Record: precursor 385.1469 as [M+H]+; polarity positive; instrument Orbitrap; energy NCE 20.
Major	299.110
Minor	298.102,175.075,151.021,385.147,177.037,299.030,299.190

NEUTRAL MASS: 384.1395
FORMULA: C22H24O4S
FRAGMENTS: 299.110 C18H19O2S+
CLASS: Linear 1,3-diarylpropanoids / Chalcones and dihydrochalcones
NAME: Elafibranor
SMILES: CSc1ccc(C(=O)C=Cc2cc(C)c(OC(C)(C)C(=O)O)c(C)c2)cc1
